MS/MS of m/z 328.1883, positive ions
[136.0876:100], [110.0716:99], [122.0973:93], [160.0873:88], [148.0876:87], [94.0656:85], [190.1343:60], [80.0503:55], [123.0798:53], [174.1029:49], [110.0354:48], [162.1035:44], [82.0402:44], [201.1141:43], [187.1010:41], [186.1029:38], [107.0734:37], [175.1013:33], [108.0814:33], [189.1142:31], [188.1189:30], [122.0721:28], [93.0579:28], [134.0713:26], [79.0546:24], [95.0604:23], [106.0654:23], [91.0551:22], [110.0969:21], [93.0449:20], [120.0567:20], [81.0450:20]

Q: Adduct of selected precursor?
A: [M+H]+
Q: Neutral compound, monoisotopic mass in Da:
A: 327.1808
Q: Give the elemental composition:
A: C16H21N7O
Q: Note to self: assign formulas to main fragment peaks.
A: 160.0873 C9H10N3+, 148.0876 C8H10N3+, 136.0876 C7H10N3+, 122.0973 C8H12N+, 110.0716 C5H8N3+
Q: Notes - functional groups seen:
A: amide; pyrrolidine
Q: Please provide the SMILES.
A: O=C(Cn1cncn1)N1CC(c2nc(C3CC3)n[nH]2)C(C2CC2)C1
Q: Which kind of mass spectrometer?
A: Bruker timsTOF Pro 2
Q: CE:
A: 60 eV
Q: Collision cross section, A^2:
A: 172.7
